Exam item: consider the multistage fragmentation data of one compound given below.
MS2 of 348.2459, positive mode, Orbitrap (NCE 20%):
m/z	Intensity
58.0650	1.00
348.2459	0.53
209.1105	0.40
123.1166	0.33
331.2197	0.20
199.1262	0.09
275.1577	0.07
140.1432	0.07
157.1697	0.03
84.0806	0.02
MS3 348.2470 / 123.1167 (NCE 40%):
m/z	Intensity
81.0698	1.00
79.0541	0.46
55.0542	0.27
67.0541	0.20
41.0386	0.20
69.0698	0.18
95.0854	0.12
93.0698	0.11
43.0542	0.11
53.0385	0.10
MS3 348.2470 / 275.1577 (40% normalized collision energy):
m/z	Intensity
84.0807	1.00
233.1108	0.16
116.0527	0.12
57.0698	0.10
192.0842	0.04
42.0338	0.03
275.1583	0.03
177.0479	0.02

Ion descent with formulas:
C20H34N3S+, minus C11H19N3S gives C9H15+
C20H34N3S+, minus C4H11N gives C16H23N2S+
- Which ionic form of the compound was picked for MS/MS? [M+H]+
- From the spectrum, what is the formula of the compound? C20H33N3S
- Give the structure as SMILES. CCCCc1ccc(NC(=S)NC2CC(C)(C)NC(C)(C)C2)cc1
